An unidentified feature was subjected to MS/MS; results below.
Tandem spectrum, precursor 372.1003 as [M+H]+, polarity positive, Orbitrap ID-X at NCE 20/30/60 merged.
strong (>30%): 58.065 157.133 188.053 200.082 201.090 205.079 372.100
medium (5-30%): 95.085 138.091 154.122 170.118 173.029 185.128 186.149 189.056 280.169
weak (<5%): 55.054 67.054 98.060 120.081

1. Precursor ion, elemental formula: C18H18N3O4S+
2. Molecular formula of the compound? C18H17N3O4S
3. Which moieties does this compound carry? phenol; methoxy; aniline nitrogen; sulfonamide; benzene ring; pyridine
4. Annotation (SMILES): COc1ccc(S(=O)(=O)Nc2cccnc2Nc2ccc(O)cc2)cc1
